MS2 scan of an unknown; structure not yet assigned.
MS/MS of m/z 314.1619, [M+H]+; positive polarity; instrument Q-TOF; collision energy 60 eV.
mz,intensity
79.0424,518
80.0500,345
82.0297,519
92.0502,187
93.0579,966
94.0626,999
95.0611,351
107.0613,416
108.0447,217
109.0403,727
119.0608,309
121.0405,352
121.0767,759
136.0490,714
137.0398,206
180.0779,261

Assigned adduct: [M+H]+. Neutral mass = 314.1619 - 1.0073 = 313.1546 Da.
Mass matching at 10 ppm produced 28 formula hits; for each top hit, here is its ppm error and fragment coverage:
C13H20FN5O3 -1.3 ppm, 88%
C16H19N5O2 +2.4 ppm, 91%
C14H24N3O3P -2.9 ppm, 88%
C15H24ClN3O2 -3.5 ppm, 88%
C13H23N5O2S -8.4 ppm, 88%
Preferred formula C16H19N5O2 -- +2.4 ppm, RDBE 10, strongest fragment support.
Fragments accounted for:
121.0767 C7H9N2+, loss of C9H11N3O2
121.0405 C6H5N2O+, loss of C10H15N3O
109.0403 C5H5N2O+, loss of C11H15N3O
107.0613 C6H7N2+, loss of C10H13N3O2
95.0611 C5H7N2+, loss of C11H13N3O2
93.0579 C6H7N+, loss of C10H13N4O2
82.0297 C4H4NO+, loss of C12H16N4O
80.0500 C5H6N+, loss of C11H14N4O2
79.0424 C5H5N+, loss of C11H15N4O2
Annotation: COc1cc(C(=O)N2CCN(c3ccncc3)C(C)C2)ncn1, C16H19N5O2
